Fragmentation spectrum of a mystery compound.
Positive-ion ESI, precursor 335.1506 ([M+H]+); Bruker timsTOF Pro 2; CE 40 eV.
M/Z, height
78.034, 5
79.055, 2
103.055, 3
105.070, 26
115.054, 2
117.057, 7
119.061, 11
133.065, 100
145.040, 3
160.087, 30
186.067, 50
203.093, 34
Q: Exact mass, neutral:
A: 334.1430
Q: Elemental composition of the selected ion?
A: C19H19N4O2+
Q: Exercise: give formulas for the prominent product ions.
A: 203.093 C10H11N4O+; 186.067 C10H8N3O+; 160.087 C9H10N3+; 133.065 C9H9O+; 105.070 C8H9+
Q: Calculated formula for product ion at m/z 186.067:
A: C10H8N3O+
Q: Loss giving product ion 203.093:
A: C9H8O
Q: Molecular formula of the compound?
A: C19H18N4O2
Q: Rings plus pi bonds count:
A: 13
Q: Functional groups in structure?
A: amide; phenol; benzene ring; pyridine; pyrazole
Q: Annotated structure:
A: Cc1c(C(=O)NC2CCc3c(O)cccc32)cnn1-c1ccccn1
